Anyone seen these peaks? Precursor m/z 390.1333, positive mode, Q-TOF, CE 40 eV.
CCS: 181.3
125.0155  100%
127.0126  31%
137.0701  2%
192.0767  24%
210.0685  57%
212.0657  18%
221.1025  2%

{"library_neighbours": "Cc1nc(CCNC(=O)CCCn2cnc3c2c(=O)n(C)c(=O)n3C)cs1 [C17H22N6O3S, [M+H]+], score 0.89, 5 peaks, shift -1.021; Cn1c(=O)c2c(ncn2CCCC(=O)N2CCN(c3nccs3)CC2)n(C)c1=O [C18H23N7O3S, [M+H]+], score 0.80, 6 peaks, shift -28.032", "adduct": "[M+H]+", "candidate_formulas": "C14H29FNO4PS2 (+0.1 ppm), C18H20ClN5O3 (+1.4 ppm), C16H25ClN3O4P (-2.8 ppm), C12H25Cl2N5O5 (+7.1 ppm); 121 CHNOPSFCl formulas within 10 ppm", "formula": "C18H20ClN5O3", "fragments": "210.0685 C11H13ClNO+, 192.0767 C9H10N3O2+, 125.0155 C7H6Cl+", "diagnostic_ions": "125.0155 = chlorobenzyl", "smiles": "Cn1c(=O)n(C)c(=O)c2c1ncn2CCCC(=O)NCc1cccc(Cl)c1"}
